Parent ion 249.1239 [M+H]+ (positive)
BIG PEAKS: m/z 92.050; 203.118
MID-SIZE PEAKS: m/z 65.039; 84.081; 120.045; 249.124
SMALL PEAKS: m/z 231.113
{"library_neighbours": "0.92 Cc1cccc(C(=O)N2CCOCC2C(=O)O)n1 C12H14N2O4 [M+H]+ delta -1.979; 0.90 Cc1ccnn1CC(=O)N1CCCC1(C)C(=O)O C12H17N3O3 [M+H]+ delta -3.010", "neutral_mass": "248.1161", "formula": "C13H16N2O3", "fragments": "203.118 C12H15N2O+, 120.045 C7H6NO+, 92.050 C6H6N+, 84.081 C5H10N+, 65.039 C5H5+", "neutral_losses": "CH2O2 (formic acid (or H2O + CO)) to 203.118", "groups": "carboxylic acid; amide; pyridine; piperidine", "smiles": "Cc1cccc(C(=O)N2CCCCC2C(=O)O)n1", "instrument": "Bruker timsTOF Pro 2", "collision_energy": "stepped 20/40/60 eV", "ccs": "154.2"}
